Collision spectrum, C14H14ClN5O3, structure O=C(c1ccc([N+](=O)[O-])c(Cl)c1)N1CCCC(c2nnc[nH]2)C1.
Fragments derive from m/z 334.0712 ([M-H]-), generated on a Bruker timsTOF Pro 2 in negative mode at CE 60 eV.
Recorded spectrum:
149.0828 | 100
125.9880 | 64
94.0405 | 59
120.0570 | 43
108.0552 | 37
224.0842 | 29
121.0512 | 26
81.0336 | 16
CCS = 174.0
